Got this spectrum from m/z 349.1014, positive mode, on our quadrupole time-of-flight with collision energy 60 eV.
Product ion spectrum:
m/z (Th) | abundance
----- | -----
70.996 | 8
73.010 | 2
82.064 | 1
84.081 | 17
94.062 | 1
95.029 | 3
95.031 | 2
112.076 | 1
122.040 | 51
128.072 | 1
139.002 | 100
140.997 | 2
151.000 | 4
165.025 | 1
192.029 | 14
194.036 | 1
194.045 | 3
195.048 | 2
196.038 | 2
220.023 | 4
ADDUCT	[M+H]+
FORMULA	C17H17FN2O3S
FRAGMENTS	220.023 C11H7FNOS+; 192.029 C10H7FNS+; 95.029 C6H4F+; 84.081 C5H10N+
DIAGNOSTIC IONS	84.081 = tetrahydropyridinium (piperidine type)
SMILES	Cc1nc(-c2ccc(F)cc2)sc1C(=O)N1CCCC(C(=O)O)C1
